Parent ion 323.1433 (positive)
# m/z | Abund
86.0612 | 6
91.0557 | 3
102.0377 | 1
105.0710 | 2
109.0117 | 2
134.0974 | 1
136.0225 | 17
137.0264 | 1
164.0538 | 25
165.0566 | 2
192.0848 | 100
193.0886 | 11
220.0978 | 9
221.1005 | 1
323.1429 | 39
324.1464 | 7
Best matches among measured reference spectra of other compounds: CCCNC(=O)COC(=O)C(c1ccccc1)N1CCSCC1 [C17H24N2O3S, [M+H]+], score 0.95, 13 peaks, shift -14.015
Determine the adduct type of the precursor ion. [M+H]+
Based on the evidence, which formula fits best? C16H22N2O3S
Which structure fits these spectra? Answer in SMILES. CCNC(=O)COC(=O)C(c1ccccc1)N1CCSCC1
Which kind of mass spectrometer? Bruker timsTOF Pro 2
Which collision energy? 20/40/60 eV combined
CCS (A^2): 174.8
